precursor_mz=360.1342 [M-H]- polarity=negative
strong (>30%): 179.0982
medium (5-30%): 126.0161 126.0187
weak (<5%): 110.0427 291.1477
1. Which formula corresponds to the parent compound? C16H19F4N3O2
2. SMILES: O=C(CC(F)(F)F)NCCC(=O)N1CCN(c2ccc(F)cc2)CC1
3. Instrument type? Bruker timsTOF Pro 2
4. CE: 40 eV
5. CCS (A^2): 183.2
